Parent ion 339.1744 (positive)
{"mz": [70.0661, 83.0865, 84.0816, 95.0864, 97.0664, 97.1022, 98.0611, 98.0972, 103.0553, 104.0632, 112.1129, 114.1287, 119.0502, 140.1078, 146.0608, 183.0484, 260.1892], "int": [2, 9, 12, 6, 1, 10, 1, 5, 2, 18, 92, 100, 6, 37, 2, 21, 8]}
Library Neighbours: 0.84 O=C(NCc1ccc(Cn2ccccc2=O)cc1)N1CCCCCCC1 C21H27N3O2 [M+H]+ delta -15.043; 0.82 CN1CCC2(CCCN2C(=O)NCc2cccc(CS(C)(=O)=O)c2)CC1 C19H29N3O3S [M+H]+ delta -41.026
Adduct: [M+H]+
Neutral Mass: 338.1664
Candidate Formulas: C17H26N2O3S (+2.1 ppm), C14H24F6O2 (-2.7 ppm), C9H22F4N6O3 (-5.4 ppm); 44 CHNOPSFCl formulas within 10 ppm
Formula: C17H26N2O3S
Fragments: 140.1078 C8H14NO+, 114.1287 C7H16N+, 112.1129 C7H14N+
Groups: sulfone, urea, benzene ring
Smiles: CC1CCCN(C(=O)NCc2cccc(CS(C)(=O)=O)c2)CC1
Instrument: Bruker timsTOF Pro 2
Collision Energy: 40 eV
Ccs: 172.2
